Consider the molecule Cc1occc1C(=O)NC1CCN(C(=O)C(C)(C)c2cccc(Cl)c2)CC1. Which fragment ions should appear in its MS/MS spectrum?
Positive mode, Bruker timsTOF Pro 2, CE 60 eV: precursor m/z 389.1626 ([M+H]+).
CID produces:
89.039 (3), 109.029 (27, C6H5O2+), 113.016 (2, C6H6Cl+), 125.016 (100, C7H6Cl+), 153.047 (25, C9H10Cl+)
